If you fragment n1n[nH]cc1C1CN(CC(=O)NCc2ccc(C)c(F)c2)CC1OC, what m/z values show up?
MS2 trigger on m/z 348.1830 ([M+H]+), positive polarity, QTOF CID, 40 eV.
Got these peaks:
181.1094;100.0 / 123.0614;37.0 C8H8F+ / 149.0832;20.2 / 121.0767;13.6 / 108.0688;9.4 / 94.0657;9.4 C6H8N+ / 80.0501;6.9 / 124.0764;6.2 / 122.0846;5.8 / 92.0501;5.4 / 86.0605;5.0 C4H8NO+ / 107.0611;4.9 / 138.0672;3.3 / 112.0764;3.2 C6H10NO+ / 82.0654;2.3 C5H8N+ / 103.0551;2.2 / 151.0986;2.1 / 95.0607;2.0 C5H7N2+
CCS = 190.6
